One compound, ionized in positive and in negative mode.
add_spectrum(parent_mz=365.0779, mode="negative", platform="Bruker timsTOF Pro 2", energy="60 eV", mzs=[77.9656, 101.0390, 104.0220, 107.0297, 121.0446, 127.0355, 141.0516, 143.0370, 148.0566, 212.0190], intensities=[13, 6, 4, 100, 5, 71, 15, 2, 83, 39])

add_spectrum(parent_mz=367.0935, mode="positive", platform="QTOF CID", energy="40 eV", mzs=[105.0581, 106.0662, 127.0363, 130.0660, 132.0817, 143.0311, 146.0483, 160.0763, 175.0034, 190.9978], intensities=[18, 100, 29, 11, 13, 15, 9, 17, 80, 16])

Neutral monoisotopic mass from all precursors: 366.0852 from 365.0779 as [M-H]-, 366.0862 from 367.0935 as [M+H]+.
Question: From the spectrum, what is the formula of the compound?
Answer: C17H16F2N2O3S
Question: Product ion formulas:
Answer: from the [M+H]+ precursor, 190.9978 C7H5F2O2S+; 175.0034 C7H5F2OS+; 127.0363 C7H5F2+
Question: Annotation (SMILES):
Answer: Cc1cc(F)c(S(=O)(=O)NC2CCN(c3ccccc3)C2=O)cc1F
